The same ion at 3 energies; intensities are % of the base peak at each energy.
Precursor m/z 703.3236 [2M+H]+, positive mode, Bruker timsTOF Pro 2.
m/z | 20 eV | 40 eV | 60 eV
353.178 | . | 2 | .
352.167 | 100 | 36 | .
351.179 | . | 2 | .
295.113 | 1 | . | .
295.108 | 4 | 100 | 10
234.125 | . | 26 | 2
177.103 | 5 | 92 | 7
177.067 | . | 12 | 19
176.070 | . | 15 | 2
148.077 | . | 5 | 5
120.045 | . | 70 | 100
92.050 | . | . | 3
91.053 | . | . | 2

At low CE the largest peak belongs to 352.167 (C20H22N3O3+); by high CE, 120.045 (C7H6NO+) is largest.
{"fragments": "352.167 C20H22N3O3+, 295.108 C17H15N2O3+, 234.125 C12H16N3O2+, 177.103 C10H13N2O+, 177.067 C9H9N2O2+, 176.070 C10H10NO2+, 120.045 C7H6NO+", "formula": "C20H21N3O3", "smiles": "C(=O)(CNC(=O)Cc1ccccc1)Nc1ccc(C(=O)NC2CC2)cc1"}
